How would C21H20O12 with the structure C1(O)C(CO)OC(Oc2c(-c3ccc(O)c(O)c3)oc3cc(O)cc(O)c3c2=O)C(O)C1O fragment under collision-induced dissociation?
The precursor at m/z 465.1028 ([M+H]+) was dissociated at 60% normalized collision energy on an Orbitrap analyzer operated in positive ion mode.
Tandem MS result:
#peak_mz;INTENSITY;assignment
61.029;0.08;C2H5O2+
69.034;0.15;C4H5O+
85.029;0.26;C4H5O2+
97.029;0.11;C5H5O2+
137.024;0.19;
153.019;0.21;C7H5O4+
165.019;0.12;C8H5O4+
201.055;0.10;
229.050;0.28;
257.045;0.19;C14H9O5+
285.040;0.09;C15H9O6+
303.051;1.00;C15H11O7+
